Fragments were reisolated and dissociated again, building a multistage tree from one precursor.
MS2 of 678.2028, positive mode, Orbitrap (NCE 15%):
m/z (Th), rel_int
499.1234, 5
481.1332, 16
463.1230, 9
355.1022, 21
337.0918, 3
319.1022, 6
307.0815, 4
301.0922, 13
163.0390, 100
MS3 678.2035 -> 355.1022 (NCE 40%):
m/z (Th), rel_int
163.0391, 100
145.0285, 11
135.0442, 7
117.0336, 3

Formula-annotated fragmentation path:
C31H36NO16+ -(C15H17NO7)-> C16H19O9+
- Selected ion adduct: [M+NH4]+
- Suggest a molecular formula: C31H32O16
- Write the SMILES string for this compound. O(C(=O)C=Cc1ccc(O)c(O)c1)C1CC(O)(C(=O)O)CC(OC(=O)C=Cc2ccc(O)c(O)c2)C1OC(=O)CC(C)(O)CC(=O)O
